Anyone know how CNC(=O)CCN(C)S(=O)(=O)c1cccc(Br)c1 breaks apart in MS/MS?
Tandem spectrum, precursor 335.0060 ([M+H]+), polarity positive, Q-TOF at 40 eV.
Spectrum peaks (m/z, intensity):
154.9497 100 C6H4Br+
182.9559 8
218.9121 40 C6H4BrO2S+
220.9094 55
261.9550 15 C8H9BrNO2S+
Collision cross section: 165.3
